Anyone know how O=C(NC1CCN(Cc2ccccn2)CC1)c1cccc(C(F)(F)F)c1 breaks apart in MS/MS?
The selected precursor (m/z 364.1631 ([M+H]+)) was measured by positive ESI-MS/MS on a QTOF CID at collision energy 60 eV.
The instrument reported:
65.0389 | 5 "C5H5+";
68.0497 | 14 "C4H6N+";
80.0496 | 10 "C5H6N+";
82.0652 | 8 "C5H8N+";
83.0729 | 9 "C5H9N+";
92.0496 | 75 "C6H6N+";
93.0570 | 27 "C6H7N+";
94.0646 | 8 "C6H8N+";
96.0813 | 4 "C6H10N+";
106.0652 | 4 "C7H8N+";
117.0573 | 9 "C8H7N+";
118.0652 | 6 "C8H8N+";
121.0763 | 28 "C7H9N2+";
130.0655 | 5 "C9H8N+";
131.0691 | 6;
144.0808 | 9 "C10H10N+";
145.0261 | 42 "C7H4F3+";
146.0931 | 5;
173.0211 | 100 "C8H4F3O+";
242.0788 | 12 "C12H11F3NO+"
Collision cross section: 188.7
